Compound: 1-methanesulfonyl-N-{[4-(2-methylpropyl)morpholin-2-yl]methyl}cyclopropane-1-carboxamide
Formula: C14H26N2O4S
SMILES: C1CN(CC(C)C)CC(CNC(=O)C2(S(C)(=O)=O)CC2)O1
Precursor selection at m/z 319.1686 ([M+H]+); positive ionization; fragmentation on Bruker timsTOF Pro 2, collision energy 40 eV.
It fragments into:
WEAK, <5%: 128.1440 [C8H18N+]	154.1236 [C9H16NO+]	112.1125 [C7H14N+]	202.0539 [C8H12NO3S+]	95.0860 [C7H11+]	85.0294 [C4H5O2+]	98.0605 [C5H8NO+]	88.0765 [C4H10NO+] | MEDIUM, 5-30%: 319.1693 [C14H27N2O4S+]	82.0661 [C5H8N+]	130.1232 [C7H16NO+]	72.0820 [C4H10N+]	100.1129 [C6H14N+]	80.0505 [C5H6N+]	263.1071 [C10H19N2O4S+]	74.0611 [C3H8NO+] | STRONG, >30%: 156.1390 [C9H18NO+]	100.0763 [C5H10NO+]	147.0117 [C5H7O3S+]
Collision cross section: 172.9
